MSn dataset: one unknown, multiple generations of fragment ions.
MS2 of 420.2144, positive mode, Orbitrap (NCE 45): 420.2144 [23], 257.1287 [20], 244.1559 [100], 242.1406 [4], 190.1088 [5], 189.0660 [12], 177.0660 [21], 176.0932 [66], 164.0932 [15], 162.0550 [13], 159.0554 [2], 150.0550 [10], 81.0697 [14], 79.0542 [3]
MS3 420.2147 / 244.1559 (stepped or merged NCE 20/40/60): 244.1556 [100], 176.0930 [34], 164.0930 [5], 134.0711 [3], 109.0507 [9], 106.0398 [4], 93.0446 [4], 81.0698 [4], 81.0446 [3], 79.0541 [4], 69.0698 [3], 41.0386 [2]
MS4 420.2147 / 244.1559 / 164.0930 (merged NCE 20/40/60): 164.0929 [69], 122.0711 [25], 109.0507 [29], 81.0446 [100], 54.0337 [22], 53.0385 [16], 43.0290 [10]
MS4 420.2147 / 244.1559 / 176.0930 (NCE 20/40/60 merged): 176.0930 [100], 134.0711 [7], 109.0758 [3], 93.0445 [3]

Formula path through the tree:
C22H26N7O2+, minus C9H8N2O2 gives C13H18N5+, minus C6H8 gives C7H10N5+
C22H26N7O2+, minus C9H8N2O2 gives C13H18N5+, minus C5H8 gives C8H10N5+
1. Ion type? [M+H]+
2. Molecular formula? C22H25N7O2
3. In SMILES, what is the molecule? COc1ccc2c(=O)n(CC3CCN(c4c(C)c(C)nc5ncnn45)CC3)cnc2c1
